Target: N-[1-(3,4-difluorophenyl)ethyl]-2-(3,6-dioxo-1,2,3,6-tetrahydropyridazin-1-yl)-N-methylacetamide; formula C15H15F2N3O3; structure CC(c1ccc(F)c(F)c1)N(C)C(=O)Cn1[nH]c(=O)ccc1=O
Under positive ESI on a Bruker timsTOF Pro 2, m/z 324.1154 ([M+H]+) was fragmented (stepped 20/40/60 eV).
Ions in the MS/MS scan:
72.0447 / 3 C3H6NO+; 75.0226 / 2 C6H3+; 80.0135 / 20; 91.0543 / 3 C7H7+; 101.0389 / 17 C8H5+;
113.0346 / 9 C4H5N2O2+; 115.0359 / 3 C6H5F2+; 121.0444 / 10 C8H6F+; 125.0353 / 37; 141.0518 / 55 C8H7F2+;
153.0301 / 100 C6H5N2O3+; 184.0715 / 13 C7H10N3O3+; 212.0893 / 4 C11H12F2NO+
